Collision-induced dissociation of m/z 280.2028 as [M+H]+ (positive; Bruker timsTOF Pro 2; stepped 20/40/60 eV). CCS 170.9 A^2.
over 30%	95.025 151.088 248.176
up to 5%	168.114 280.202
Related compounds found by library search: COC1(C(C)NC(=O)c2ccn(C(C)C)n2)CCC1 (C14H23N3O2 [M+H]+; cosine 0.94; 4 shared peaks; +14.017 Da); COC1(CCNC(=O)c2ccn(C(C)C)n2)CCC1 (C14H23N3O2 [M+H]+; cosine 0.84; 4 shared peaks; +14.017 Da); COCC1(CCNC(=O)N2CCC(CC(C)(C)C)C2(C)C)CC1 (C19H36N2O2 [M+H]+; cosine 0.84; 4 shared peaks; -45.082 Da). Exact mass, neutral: 279.1947. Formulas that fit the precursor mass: C8H25N9S (+0.6 ppm), C13H30NO3P (-2.9 ppm), C15H25N3O2 (+3.0 ppm), C12H29N3O2S (-9.0 ppm); 9 CHNOPSFCl formulas within 10 ppm. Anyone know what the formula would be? C15H25N3O2. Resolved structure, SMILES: COC1(C(C)NC(=O)c2cnn(CC(C)C)c2)CCC1.
